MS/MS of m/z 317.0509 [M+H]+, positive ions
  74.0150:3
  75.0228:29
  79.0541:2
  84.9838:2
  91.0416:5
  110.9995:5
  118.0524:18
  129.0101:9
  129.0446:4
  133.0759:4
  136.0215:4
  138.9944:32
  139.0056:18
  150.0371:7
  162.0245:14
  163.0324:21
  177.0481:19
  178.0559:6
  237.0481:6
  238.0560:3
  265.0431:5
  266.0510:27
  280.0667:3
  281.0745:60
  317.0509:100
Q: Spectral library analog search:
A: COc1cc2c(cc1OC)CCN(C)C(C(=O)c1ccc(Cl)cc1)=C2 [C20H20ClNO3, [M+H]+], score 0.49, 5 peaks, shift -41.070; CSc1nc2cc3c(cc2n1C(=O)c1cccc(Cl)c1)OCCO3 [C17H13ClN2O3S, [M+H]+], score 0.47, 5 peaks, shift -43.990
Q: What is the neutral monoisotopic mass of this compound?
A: 316.0437
Q: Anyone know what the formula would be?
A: C16H13ClN2OS
Q: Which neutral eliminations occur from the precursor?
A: ClH (hydrogen chloride) to 281.0745
Q: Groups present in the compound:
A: ketone; benzene ring; pyridine; thiophene; aryl chloride
Q: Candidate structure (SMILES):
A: Cc1cc(C)c2c(N)c(C(=O)c3cccc(Cl)c3)sc2n1
Q: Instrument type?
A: Orbitrap ID-X, MSn scans merged into one pseudo-MS2
Q: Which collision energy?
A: NCE 20/40/45/60 merged
